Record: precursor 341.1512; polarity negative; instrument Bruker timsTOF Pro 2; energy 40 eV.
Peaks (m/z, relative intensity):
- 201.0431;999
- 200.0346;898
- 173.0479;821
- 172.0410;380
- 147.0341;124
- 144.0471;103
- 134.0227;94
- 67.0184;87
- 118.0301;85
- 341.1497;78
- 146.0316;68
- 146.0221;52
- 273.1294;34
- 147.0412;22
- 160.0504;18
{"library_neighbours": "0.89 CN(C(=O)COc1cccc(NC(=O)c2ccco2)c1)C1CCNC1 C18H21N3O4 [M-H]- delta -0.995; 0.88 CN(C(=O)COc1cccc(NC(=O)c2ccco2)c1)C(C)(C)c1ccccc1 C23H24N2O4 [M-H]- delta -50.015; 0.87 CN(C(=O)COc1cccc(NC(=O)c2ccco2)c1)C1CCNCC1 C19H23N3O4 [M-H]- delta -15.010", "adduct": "[M-H]-", "formula": "C19H22N2O4", "precursor_ion": "C19H21N2O4-", "fragments": "201.0431 C11H7NO3-; 200.0346 C11H6NO3-; 173.0479 C10H7NO2-; 172.0410 C10H6NO2-; 147.0341 C8H5NO2-; 144.0471 C9H6NO-; 118.0301 C7H4NO-; 67.0184 C4H3O-", "rdbe": "10", "smiles": "O=C(Nc1cccc(OCC(=O)N2CCCCCC2)c1)c1ccco1"}
